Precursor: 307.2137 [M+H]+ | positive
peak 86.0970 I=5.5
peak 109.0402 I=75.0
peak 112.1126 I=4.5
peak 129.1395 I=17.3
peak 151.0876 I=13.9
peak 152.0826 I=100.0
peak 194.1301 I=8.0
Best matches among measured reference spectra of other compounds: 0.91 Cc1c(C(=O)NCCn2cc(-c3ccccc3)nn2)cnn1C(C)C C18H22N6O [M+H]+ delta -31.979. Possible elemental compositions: C16H26N4O2 (+2.8 ppm), C15H30O6 (+7.1 ppm), C13H30N4O2S (-8.2 ppm), C11H24F2N8 (-9.1 ppm); 11 CHNOPSFCl formulas within 10 ppm. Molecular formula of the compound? C16H26N4O2. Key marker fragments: 86.0970 = leucine/isoleucine immonium. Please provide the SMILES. Cc1nn(C(C)C)cc1C(=O)N1CCNC(=O)C1CC(C)C. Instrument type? Bruker timsTOF Pro 2. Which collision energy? 40 eV. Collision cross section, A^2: 176.4.
